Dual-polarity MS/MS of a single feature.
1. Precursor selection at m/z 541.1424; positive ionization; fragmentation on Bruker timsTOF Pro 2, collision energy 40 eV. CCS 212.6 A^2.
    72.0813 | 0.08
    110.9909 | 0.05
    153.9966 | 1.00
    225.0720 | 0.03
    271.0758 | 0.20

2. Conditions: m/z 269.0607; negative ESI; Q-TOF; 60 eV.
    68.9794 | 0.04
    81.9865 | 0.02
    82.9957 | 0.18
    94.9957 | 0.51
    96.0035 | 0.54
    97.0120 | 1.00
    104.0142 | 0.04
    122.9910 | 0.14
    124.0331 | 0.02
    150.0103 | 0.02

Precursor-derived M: 270.0676 from 541.1424 as [2M+H]+, 270.0680 from 269.0607 as [M-H]-.
Q: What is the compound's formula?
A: C11H14N2O4S
Q: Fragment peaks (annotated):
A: from the [2M+H]+ precursor, 153.9966 C6H4NO2S+, 110.9909 C5H3OS+, 72.0813 C4H10N+
Q: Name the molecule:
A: 2-[1-(5-carbamoylthiophen-2-yl)-N-propylformamido]acetic acid
Q: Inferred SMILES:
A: C(CC)N(CC(=O)O)C(=O)c1ccc(C(N)=O)s1
